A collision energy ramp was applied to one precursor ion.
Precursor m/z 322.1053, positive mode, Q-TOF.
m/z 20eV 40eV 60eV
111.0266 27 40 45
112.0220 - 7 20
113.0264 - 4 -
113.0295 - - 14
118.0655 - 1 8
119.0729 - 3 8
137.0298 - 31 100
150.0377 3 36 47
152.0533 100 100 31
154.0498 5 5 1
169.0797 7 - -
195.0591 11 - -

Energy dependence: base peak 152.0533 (C8H10NS+) at low CE -> 137.0298 (C7H7NS+) at high CE.
Selected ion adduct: [M+H]+
Top-ranked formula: C15H19N3OS2
Deduced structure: c1(CNC(=O)NC(c2nc(C)cs2)C2CC2)sccc1C
